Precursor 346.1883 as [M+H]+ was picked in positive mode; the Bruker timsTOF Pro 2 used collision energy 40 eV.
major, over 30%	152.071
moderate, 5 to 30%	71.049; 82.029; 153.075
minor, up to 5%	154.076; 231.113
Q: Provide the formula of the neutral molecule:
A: C17H23N5O3
Q: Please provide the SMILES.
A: COc1ccnc(N2CCN(C(=O)c3c(C)noc3C(C)C)CC2)n1
